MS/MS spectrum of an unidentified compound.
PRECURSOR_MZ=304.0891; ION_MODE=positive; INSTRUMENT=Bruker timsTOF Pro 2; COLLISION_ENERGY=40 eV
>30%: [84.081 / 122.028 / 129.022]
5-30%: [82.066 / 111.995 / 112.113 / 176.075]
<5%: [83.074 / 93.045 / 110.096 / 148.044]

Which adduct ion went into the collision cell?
[M+H]+
Q: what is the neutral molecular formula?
C12H18ClN3O2S
Best-matching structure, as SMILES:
CCS(=O)(=O)N1CCC(Nc2ccc(Cl)cn2)CC1
